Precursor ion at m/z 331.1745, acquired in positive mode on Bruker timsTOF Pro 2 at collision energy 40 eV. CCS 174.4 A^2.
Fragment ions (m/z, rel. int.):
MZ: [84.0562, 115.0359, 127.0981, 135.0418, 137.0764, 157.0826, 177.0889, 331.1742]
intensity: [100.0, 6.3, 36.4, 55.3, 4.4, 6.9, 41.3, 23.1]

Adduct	[M+H]+
Formula	C15H21F3N4O
Smiles	CN(Cc1nncn1C)C(=O)C1C2CCC(CC2)C1C(F)(F)F
